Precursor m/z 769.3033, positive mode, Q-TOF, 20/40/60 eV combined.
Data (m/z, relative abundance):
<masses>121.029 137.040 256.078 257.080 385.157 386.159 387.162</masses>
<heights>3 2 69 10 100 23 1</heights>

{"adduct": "[2M+H]+", "formula": "C21H21FN2O4", "precursor_ion": "C42H43F2N4O8+", "smiles": "O=C(Nc1ccc(C(=O)N2CCC(C(=O)O)CC2)cc1)c1cc(C)cc(F)c1"}
